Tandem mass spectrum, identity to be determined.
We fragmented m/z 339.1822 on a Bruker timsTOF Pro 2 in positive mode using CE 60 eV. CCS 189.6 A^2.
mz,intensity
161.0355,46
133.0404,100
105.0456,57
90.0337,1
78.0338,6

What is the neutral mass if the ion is [M+H]+? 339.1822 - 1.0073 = 338.1749 Da.
39 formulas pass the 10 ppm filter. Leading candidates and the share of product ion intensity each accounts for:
C12H22N10S -0.1 ppm, 100%
C19H22N4O2 +1.9 ppm, 100%
C14H23ClN8 +4.4 ppm, 100%
Fragments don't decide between C19H22N4O2 and C12H22N10S here. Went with C19H22N4O2 (+1.9 ppm, RDBE 11).
Main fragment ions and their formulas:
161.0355 C8H5N2O2+, loss of C11H18N2
133.0404 C7H5N2O+, loss of C12H18N2O
105.0456 C6H5N2+, loss of C13H18N2O2
78.0338 C5H4N+, loss of C14H19N3O2
Bond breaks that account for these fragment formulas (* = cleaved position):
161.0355 *C(=O)c1ccc2c(c1)[nH]c(=O)n2*
133.0404 *c1ccc2c(c1)[nH]c(=O)n2*
The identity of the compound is N#CCCN(C(=O)c1ccc2c(c1)[nH]c(=O)n2C1CCCC1)C1CC1, formula C19H22N4O2.
